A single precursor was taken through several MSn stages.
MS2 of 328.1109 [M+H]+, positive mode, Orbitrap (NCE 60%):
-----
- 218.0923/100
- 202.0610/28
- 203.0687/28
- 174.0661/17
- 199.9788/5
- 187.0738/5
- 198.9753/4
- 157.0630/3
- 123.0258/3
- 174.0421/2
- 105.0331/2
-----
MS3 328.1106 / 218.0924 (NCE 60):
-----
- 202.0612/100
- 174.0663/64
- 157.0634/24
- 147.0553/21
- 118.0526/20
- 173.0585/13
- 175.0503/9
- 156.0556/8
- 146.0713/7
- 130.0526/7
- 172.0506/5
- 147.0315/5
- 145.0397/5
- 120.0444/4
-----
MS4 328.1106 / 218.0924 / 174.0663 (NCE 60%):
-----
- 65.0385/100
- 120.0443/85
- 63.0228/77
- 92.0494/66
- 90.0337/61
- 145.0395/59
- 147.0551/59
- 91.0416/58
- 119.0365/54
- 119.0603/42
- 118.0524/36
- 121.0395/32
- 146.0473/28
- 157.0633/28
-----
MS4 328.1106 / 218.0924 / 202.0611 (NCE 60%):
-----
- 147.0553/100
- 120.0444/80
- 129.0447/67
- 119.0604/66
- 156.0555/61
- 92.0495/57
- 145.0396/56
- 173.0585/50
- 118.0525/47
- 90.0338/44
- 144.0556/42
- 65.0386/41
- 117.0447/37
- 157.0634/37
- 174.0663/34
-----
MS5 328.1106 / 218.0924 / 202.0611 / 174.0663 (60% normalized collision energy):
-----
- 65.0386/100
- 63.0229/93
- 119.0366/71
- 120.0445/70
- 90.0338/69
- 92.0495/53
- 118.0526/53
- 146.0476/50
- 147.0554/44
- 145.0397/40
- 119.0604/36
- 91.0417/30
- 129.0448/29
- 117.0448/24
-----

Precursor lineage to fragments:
C17H18N3O2S+, minus C6H6S gives C11H12N3O2+, minus C2H4O gives C9H8N3O+
C17H18N3O2S+, minus C6H6S gives C11H12N3O2+, minus CH4 gives C10H8N3O2+, minus CO gives C9H8N3O+
FORMULA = C17H17N3O2S
NAME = 6,7-dimethoxy-4-{4H,5H,6H,7H-thieno[3,2-c]pyridin-5-yl}quinazoline
SMILES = COc1cc2ncnc(N3CCc4sccc4C3)c2cc1OC
